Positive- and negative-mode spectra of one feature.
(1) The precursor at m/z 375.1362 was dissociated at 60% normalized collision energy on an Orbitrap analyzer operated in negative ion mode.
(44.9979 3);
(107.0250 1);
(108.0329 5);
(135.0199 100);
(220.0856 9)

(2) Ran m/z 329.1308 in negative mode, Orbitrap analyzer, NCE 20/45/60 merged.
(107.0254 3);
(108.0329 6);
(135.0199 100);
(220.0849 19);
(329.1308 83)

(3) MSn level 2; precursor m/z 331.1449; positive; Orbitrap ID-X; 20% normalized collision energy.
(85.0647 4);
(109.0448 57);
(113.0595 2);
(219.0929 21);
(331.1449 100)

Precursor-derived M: 330.1380 from 375.1362 as [M+HCOO]-; 330.1381 from 329.1308 as [M-H]-; 330.1376 from 331.1449 as [M+H]+.
formula: C18H19FN2O3
fragments: from the [M+H]+ precursor, 219.0929 C12H12FN2O+, 109.0448 C7H6F+, 85.0647 C5H9O+
smiles: C1(C(=O)Nc2ccc(=O)n(Cc3cccc(F)c3)c2)CCCOC1
